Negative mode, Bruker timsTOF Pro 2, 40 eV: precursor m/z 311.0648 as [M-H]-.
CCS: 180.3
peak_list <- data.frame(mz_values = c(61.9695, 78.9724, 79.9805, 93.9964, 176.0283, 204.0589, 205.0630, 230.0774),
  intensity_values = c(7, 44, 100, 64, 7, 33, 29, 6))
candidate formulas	C12H8N8O3 (+0.4 ppm), C11H15ClF6O (+1.6 ppm), C12H16N4O2S2 (+2.0 ppm), C12H11ClF2N6 (+6.1 ppm), C10H15F3N4S2 (+9.8 ppm); 73 CHNOPSFCl formulas within 10 ppm
formula	C12H16N4O2S2
fragments	93.9964 CH4NO2S-, 79.9805 H2NO2S-, 78.9724 HNO2S-
smiles	c12c(sc3ncnc(NCCS(N)(=O)=O)c13)CCCC2
